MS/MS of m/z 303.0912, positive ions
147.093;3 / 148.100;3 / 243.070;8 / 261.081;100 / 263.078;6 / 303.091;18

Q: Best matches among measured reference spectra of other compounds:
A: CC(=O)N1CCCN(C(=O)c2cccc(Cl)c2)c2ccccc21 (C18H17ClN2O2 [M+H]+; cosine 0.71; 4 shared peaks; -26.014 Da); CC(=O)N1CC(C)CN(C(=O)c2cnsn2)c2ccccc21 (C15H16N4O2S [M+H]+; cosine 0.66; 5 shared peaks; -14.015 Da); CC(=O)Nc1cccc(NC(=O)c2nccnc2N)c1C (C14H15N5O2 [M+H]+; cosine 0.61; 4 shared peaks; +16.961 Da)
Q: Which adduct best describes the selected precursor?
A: [M+H]+
Q: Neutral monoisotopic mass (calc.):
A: 302.0837
Q: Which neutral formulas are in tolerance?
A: C14H14N4O2S (+0.6 ppm), C12H21Cl2FO3 (-4.2 ppm), C10H14N4O7 (-7.7 ppm); 52 CHNOPSFCl formulas within 10 ppm
Q: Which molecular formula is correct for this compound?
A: C14H14N4O2S
Q: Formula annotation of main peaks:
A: 261.081 C12H13N4OS+; 243.070 C12H11N4S+; 148.100 C9H12N2+; 147.093 C9H11N2+
Q: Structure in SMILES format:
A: CC(=O)N1CCCN(C(=O)c2cnsn2)c2ccccc21
Q: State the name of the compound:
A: 1-[5-(1,2,5-thiadiazole-3-carbonyl)-2,3,4,5-tetrahydro-1H-1,5-benzodiazepin-1-yl]ethan-1-one
Q: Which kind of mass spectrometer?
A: Bruker timsTOF Pro 2
Q: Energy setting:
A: 20 eV
Q: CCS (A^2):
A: 159.8
